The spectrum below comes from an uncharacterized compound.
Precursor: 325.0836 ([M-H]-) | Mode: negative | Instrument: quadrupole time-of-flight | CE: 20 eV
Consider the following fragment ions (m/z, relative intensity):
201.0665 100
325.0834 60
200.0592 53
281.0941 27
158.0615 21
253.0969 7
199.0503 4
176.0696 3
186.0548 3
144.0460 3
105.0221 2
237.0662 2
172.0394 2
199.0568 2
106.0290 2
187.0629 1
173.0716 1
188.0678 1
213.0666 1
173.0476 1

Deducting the [M-H]- adduct from the precursor gives 325.0836 + 1.0073 = 326.0909 Da.
10 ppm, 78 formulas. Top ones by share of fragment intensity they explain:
C17H14N2O5 +1.9 ppm, 99%
C12H15ClN6O3 +4.5 ppm, 99%
C11H15N6O4P +5.0 ppm, 99%
Rather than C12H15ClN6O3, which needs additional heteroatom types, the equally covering C17H14N2O5 is selected (+1.9 ppm, RDBE 12).
Main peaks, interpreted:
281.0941 C16H13N2O3-, loss of carbon dioxide (CO2)
253.0969 C15H13N2O2-, loss of C2O3
201.0665 C11H9N2O2-, loss of C6H4O3
200.0592 C11H8N2O2-, loss of C6H5O3
199.0503 C11H7N2O2-, loss of C6H6O3
158.0615 C10H8NO-, loss of C7H5NO4
Formula C17H14N2O5 - structure O=C(O)c1cccc(C(=O)N(Cc2ccco2)Cc2ccco2)n1.
